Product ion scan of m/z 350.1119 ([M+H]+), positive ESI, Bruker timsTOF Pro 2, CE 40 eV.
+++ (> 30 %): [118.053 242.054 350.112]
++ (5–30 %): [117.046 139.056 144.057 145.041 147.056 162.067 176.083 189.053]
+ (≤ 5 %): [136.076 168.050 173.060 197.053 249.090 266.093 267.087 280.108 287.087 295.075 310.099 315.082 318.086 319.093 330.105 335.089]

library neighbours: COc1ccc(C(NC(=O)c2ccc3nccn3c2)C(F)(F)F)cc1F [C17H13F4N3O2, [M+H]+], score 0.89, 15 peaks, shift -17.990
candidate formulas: C17H14F3N3O2 (+2.3 ppm), C10H19F4N5S2 (+8.1 ppm), C18H20ClNO4 (-9.9 ppm); 87 CHNOPSFCl formulas within 10 ppm
formula: C17H14F3N3O2
precursor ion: C17H15F3N3O2+
neutral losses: CH3 (a methyl radical) to 335.089
rdbe: 11
groups: amide, methoxy, benzene ring, pyridine, imidazole, trifluoromethyl
smiles: COc1ccc(C(NC(=O)c2ccc3nccn3c2)C(F)(F)F)cc1
